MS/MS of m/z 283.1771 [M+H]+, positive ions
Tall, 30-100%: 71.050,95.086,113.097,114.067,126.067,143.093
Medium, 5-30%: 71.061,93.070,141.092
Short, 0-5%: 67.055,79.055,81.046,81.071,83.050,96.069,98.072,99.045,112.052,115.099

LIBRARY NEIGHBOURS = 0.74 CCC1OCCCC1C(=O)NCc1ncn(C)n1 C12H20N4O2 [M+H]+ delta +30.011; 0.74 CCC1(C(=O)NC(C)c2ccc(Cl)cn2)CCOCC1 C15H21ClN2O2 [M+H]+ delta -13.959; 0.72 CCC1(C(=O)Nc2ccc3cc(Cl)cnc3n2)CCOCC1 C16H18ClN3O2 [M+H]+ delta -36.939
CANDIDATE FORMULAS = C13H22N4O3 (+2.2 ppm), C11H24F2N4S (+3.0 ppm), C12H27ClN2O3 (-4.2 ppm); 11 CHNOPSFCl formulas within 10 ppm
FORMULA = C13H22N4O3
FRAGMENTS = 143.093 C5H11N4O+, 141.092 C8H13O2+, 126.067 C5H8N3O+, 114.067 C4H8N3O+, 113.097 C7H13O+, 95.086 C7H11+, 93.070 C7H9+, 71.050 C4H7O+
SMILES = CCC1OCCCC1C(=O)NCc1nc(N(C)C)no1
INSTRUMENT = Bruker timsTOF Pro 2
COLLISION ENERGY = 40 eV
CCS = 166.7
